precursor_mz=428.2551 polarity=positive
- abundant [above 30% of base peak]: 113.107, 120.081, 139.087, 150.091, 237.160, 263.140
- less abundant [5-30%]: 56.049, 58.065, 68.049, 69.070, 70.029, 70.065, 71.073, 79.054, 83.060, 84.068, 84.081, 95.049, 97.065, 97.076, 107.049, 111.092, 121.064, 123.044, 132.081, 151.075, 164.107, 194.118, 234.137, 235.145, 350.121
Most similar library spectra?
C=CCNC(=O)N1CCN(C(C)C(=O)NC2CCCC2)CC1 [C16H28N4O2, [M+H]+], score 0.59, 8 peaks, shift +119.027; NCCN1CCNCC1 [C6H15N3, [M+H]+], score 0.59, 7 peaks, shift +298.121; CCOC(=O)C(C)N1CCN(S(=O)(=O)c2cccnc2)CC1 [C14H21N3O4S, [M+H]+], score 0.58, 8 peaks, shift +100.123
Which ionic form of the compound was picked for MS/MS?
[M+H]+
Based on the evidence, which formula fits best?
C24H33N3O4
Fragmentation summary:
263.140 C14H19N2O3+; 237.160 C13H21N2O2+; 150.091 C9H12NO+; 139.087 C7H11N2O+; 120.081 C8H10N+; 113.107 C6H13N2+; 84.081 C5H10N+; 68.049 C4H6N+
Best-matching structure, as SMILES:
COc1ccccc1OCCN1CCN(C(=O)CC2(n3cccc3)CCOCC2)CC1
Identify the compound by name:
EiM08-39186
Instrument:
Orbitrap ID-X
CE:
NCE 60%
